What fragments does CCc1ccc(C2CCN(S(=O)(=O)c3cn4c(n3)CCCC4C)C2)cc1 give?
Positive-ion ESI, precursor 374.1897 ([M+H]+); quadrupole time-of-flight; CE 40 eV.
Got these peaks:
peak_mz|Abundance
96.081|303
117.070|156
131.086|240
135.092|131
151.087|319
155.064|60
159.117|101
174.129|144
183.059|76
199.054|1000
228.081|156
374.191|280
